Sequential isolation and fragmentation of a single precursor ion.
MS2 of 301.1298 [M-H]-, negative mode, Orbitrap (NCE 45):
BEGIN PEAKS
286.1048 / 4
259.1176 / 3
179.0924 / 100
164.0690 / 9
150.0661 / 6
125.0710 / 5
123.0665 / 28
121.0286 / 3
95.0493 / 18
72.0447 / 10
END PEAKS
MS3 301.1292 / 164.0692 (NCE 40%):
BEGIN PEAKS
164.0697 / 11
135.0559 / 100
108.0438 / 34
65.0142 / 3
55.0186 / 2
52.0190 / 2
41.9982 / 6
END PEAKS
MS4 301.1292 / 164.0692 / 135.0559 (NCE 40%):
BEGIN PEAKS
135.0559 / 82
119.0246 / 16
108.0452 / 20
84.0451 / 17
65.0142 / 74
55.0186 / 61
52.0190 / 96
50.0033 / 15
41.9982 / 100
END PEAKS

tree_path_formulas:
C15H17N4O3-, minus C8H9O2 gives C7H8N4O-, minus HN2 gives C7H7N2O-
formula	C15H18N4O3
smiles	Cc1cc(C(=O)Nc2nn(C)c3c2CC(C)C(=O)N3)c(C)o1
